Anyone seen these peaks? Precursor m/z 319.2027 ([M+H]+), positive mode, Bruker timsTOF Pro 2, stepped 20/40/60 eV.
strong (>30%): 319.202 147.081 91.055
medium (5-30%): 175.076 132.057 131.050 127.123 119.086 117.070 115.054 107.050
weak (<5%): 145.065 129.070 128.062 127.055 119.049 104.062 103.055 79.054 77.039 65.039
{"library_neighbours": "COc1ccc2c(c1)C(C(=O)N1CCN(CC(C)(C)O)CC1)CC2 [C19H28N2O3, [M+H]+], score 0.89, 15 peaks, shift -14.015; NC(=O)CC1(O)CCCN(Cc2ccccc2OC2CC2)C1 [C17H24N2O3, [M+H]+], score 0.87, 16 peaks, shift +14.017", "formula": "C18H26N2O3", "fragments": "175.076 C11H11O2+, 147.081 C10H11O+, 119.086 C9H11+, 115.054 C9H7+, 91.055 C7H7+", "groups": "amide, alcohol, methoxy, tertiary amine, benzene ring, piperazine", "smiles": "COc1ccccc1C1(C(=O)N2CCN(CC(C)O)CC2)CC1"}
